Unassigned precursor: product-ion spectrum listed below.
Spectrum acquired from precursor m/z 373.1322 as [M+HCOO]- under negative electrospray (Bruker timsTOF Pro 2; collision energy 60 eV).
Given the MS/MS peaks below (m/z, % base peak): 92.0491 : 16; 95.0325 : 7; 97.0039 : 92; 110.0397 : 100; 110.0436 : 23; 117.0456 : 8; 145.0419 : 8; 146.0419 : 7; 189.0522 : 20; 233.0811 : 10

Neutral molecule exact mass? 328.1336. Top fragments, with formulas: 146.0419 C9H5FN-, 117.0456 C7H5N2-, 110.0397 C6H5FN-, 97.0039 C3HN2O2-, 92.0491 C6H6N-. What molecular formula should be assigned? C17H17FN4O2. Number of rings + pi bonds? 11. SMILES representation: O=C(NCc1cccnc1)NC1CCN(c2ccccc2F)C1=O.
